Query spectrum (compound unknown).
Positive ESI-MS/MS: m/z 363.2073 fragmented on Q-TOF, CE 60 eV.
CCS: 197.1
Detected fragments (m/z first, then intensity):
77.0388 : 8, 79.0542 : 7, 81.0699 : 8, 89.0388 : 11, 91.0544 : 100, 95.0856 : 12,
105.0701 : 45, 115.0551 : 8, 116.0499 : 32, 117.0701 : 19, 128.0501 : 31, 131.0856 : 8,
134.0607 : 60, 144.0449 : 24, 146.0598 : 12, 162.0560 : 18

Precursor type [M+H]+; M(neutral) = 363.2073 - 1.0073 = 362.2000 Da.
Of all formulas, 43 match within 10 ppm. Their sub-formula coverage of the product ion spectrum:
C20H27FN2O3 -1.5 ppm, 100%
C23H26N2O2 +1.6 ppm, 100%
C18H27ClN6 +4.0 ppm, 96%
C20H30N2O2S -7.7 ppm, 100%
Parsimony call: C23H26N2O2 (+1.6 ppm, RDBE 12) beats C20H27FN2O3, which covers the fragments equally but needs more heteroatom kinds.
Here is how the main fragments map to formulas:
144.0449 C9H6NO+, loss of C14H21NO
134.0607 C8H8NO+, loss of C15H19NO
128.0501 C9H6N+, loss of C14H21NO2
117.0701 C9H9+, loss of C14H18N2O2
116.0499 C8H6N+, loss of C15H21NO2
105.0701 C8H9+, loss of C15H18N2O2
91.0544 C7H7+, loss of C16H20N2O2; benzyl/tropylium
Fragmentation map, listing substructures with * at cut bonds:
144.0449 *C1CNC(=O)c2ccccc21
134.0607 *CNC(=O)c1ccccc1*
105.0701 *C(*)(C)c1ccccc1
Structure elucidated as CC1(c2ccccc2)CCC(NC(=O)C2CNC(=O)c3ccccc32)CC1; its formula is C23H26N2O2.
Some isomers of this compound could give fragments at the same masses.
